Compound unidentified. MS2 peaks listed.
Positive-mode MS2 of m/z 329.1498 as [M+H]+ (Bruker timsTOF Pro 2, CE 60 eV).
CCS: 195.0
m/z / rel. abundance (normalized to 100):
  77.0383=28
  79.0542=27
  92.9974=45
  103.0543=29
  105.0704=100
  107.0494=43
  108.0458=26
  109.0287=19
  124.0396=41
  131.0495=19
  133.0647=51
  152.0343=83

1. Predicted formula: C18H20N2O4
2. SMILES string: CCOc1ccc(C2CC2NC(=O)c2c[nH]c(=O)cc2OC)cc1
